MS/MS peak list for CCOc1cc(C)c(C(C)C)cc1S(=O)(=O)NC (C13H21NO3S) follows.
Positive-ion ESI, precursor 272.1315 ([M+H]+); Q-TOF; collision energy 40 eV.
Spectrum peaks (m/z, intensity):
strong (>30%): 105.0703 [C8H9+] 182.0406 [C9H10O2S+] 120.0937 [C9H12+] 133.0654 [C9H9O+] 91.0544 [C7H7+] 135.0805 [C9H11O+]
medium (5-30%): 121.0648 107.0859 [C8H11+] 115.0543 [C9H7+] 119.0860 [C9H11+] 117.0703 [C9H9+] 79.0545
